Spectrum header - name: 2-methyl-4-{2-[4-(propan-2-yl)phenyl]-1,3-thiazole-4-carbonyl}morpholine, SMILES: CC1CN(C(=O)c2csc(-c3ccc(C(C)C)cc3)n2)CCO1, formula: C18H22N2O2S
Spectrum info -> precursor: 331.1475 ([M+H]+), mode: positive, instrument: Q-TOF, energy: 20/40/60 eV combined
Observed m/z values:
strong (>30%): 331.148 230.065 202.069
medium (5-30%): 273.107 248.075 160.023 130.066
weak (<5%): 116.051
Ion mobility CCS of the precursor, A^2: 184.4
